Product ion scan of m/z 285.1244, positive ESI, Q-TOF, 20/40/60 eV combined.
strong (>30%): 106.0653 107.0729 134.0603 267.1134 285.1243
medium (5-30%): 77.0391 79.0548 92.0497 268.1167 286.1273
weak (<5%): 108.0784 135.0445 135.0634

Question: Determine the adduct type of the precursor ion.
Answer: [M+H]+
Question: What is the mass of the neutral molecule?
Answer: 284.1161
Question: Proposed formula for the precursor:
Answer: C16H17N2O3+
Question: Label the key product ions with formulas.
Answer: 134.0603 C8H8NO+; 107.0729 C7H9N+; 106.0653 C7H8N+
Question: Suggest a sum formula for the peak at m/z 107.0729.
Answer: C7H9N+
Question: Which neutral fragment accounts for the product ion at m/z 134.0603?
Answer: C8H9NO2
Question: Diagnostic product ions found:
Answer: 77.0391 = phenyl
Question: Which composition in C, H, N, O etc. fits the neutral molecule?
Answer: C16H16N2O3
Question: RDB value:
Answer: 10
Question: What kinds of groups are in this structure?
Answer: carboxylic acid, amide, benzene ring, pyridine
Question: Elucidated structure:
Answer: c1cc(C)ncc1CC(=O)Nc1ccc(C(=O)O)c(C)c1
